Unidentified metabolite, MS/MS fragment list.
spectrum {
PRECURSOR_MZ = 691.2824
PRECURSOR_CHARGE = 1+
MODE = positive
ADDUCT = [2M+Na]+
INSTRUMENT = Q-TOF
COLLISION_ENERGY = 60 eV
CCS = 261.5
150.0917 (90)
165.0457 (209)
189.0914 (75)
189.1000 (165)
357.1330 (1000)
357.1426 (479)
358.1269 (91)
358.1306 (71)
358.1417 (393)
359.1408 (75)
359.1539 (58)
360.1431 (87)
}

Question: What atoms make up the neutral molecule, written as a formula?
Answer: C16H22N4O2S
Question: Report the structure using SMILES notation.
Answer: CCCOc1ncccc1CNC(=O)NC(CC)c1nccs1
